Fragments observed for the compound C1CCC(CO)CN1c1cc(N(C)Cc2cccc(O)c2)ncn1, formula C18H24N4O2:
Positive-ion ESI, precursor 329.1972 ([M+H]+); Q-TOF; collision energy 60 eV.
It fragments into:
> 30 %: 77.039 107.050
5–30 %: 79.055 81.045 137.083 149.083 151.098 163.099 177.114 191.129 221.140 223.156
